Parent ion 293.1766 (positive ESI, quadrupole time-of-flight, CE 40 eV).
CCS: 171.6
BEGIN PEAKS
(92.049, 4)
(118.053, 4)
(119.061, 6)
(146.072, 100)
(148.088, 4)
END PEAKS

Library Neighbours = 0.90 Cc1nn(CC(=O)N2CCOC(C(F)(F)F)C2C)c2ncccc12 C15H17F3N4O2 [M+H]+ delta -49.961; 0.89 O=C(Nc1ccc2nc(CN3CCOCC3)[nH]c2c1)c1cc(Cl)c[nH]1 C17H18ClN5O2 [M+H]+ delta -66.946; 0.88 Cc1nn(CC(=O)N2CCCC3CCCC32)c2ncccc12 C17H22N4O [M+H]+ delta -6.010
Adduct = [M+H]+
Candidate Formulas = C15H29FS2 (-0.5 ppm), C18H20N4 (+1.8 ppm), C12H22F2N4O2 (-6.0 ppm); 17 CHNOPSFCl formulas within 10 ppm
Formula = C18H20N4
Precursor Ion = C18H21N4+
Fragments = 148.088 C8H10N3+, 146.072 C8H8N3+, 92.049 C6H6N+
Smiles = Cc1n[nH]c2ncc(CN3CCC(C)c4ccccc43)cc12
